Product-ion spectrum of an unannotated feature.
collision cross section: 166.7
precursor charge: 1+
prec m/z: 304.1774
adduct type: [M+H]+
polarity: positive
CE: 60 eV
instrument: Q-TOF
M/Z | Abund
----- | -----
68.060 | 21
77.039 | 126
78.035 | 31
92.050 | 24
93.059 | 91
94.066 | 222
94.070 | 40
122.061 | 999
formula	C15H21N5O2
smiles	Cc1ccn(C)c1C(=O)N1CCCC(O)(Cn2ccnn2)C1
